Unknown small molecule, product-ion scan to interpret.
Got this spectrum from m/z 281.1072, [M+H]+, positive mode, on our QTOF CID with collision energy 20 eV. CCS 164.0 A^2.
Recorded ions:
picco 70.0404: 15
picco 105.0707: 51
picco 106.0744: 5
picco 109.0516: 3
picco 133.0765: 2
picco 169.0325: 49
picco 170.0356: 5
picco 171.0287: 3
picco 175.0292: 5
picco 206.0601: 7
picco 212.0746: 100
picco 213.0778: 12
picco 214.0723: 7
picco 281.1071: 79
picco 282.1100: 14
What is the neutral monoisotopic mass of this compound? 280.0994. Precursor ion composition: C12H17N4O2S+. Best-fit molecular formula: C12H16N4O2S. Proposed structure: Cc1ccc(S(=O)(=O)NCCn2cncn2)c(C)c1.
